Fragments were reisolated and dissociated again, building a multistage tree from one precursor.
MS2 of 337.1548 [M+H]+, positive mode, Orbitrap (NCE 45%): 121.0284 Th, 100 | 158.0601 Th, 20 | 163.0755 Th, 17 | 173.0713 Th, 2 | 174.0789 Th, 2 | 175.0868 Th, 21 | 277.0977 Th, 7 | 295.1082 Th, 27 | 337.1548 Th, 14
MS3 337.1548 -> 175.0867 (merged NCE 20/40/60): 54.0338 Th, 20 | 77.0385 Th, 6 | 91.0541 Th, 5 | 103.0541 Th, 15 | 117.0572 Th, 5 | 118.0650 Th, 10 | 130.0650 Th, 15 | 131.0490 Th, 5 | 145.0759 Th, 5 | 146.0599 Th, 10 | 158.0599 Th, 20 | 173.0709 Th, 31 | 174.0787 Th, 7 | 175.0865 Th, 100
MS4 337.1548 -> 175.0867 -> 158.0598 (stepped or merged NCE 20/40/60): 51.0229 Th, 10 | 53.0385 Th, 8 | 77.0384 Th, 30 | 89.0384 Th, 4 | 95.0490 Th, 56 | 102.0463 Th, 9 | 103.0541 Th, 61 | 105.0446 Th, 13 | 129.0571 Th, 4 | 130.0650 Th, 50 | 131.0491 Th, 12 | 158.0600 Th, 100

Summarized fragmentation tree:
C20H21N2O3+ -(C10H10O2)-> C10H11N2O+ -(H3N)-> C10H8NO+
Formula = C20H20N2O3
Smiles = CC(C)Oc1ccc(C(=O)NCc2cncc(-c3ccoc3)c2)cc1
